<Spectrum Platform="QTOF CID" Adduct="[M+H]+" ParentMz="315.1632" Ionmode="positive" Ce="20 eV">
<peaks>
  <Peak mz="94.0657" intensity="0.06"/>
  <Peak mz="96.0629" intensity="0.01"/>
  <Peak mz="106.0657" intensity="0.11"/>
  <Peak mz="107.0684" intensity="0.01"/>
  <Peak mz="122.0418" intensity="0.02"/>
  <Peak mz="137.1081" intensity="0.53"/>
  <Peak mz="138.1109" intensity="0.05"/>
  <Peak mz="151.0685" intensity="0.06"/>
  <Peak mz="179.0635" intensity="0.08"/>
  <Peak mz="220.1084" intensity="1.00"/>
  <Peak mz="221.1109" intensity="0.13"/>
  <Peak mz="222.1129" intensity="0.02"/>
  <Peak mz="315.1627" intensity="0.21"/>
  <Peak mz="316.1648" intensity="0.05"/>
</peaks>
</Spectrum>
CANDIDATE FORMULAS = C14H20F2N4O2 (+1.6 ppm), C12H26O9 (-5.6 ppm), C17H27FS2 (+6.7 ppm); 33 CHNOPSFCl formulas within 10 ppm
FORMULA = C14H20F2N4O2
SMILES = CN(CCc1ccccn1)C(=O)CNC(=O)N(C)CC(F)F
